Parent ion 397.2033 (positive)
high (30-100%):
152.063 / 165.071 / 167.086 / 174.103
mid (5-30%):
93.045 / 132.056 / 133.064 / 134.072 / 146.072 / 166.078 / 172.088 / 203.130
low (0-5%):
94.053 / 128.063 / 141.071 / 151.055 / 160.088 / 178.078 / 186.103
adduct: [M+H]+
candidate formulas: C15H33N4O4PS (0.0 ppm), C22H25FN4O2 (-0.3 ppm), C19H34F2O2S2 (-2.0 ppm), C25H24N4O (+2.6 ppm); 80 CHNOPSFCl formulas within 10 ppm
formula: C25H24N4O
fragments: 174.103 C10H12N3+; 167.086 C13H11+; 166.078 C13H10+; 165.071 C13H9+; 146.072 C8H8N3+
smiles: O=C(C(c1ccccc1)c1ccccc1)N1CCCC(c2nnc3ccccn23)C1
instrument: Bruker timsTOF Pro 2
collision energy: 60 eV
ccs: 189.3
